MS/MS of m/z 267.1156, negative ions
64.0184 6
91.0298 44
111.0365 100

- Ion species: [M-H]-
- Best-fit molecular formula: C13H17FN2O3
- Please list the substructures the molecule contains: carboxylic acid; pyridine; aryl fluoride
- Please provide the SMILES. O=C(O)C(CNc1ncccc1F)C1CCOCC1
- Name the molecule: 3-[(3-fluoropyridin-2-yl)amino]-2-(oxan-4-yl)propanoic acid
- Instrument: Bruker timsTOF Pro 2
- Collision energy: 60 eV
- CCS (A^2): 163.8
